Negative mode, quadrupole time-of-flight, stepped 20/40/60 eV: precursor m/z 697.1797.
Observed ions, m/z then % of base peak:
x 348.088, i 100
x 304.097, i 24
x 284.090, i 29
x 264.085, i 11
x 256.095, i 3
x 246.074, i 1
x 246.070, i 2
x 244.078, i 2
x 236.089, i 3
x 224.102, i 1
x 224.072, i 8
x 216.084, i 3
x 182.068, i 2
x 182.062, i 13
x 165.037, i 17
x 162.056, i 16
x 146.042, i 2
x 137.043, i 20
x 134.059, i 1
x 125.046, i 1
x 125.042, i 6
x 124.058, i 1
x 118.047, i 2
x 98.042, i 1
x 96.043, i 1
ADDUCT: [2M-H]-
FORMULA: C15H15F4NO4
GROUPS: carboxylic acid; amide; benzene ring; pyrrolidine; trifluoromethyl; aryl fluoride
SMILES: Cc1ccc(F)c(OCC(=O)N2CCC(C(=O)O)(C(F)(F)F)C2)c1
